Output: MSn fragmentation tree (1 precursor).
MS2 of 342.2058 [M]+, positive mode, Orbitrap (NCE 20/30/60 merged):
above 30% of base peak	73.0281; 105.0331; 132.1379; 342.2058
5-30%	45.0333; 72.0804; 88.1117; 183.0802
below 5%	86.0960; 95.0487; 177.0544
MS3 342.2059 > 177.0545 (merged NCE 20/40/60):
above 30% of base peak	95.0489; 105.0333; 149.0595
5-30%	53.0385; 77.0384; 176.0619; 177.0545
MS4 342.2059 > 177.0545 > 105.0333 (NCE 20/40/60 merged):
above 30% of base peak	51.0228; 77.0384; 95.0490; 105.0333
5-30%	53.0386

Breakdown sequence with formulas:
C21H28NO3+ -(C11H19N)-> C10H9O3+ -(C3H4O2)-> C7H5O+
{"formula": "C21H28NO3+", "class": "Diphenylmethanes", "smiles": "CC[N+](C)(CC)CCOC(=O)C(O)(c1ccccc1)c1ccccc1", "name": "Methylbenactyzium"}
